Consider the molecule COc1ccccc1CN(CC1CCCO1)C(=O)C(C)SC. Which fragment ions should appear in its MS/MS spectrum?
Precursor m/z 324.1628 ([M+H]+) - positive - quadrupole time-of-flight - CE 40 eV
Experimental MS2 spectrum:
# HIGH (above 30% of base peak)
91.0543 [C7H7+], 121.0652 [C8H9O+]
# MID (5-30%)
93.0699 [C7H9+]
